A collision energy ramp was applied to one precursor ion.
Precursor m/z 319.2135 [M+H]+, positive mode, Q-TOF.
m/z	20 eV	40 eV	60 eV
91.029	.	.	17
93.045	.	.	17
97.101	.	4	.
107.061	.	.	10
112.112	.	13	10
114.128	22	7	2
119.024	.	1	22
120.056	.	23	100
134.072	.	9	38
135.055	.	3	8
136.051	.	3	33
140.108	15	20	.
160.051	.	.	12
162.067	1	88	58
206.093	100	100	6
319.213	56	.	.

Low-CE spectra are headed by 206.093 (C10H12N3O2+); high-CE spectra are headed by 120.056 (C6H6N3+).
Question: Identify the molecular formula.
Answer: C17H26N4O2
Question: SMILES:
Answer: O=C(Nc1cccnc1N1CCOCC1)N1CCCCCCC1
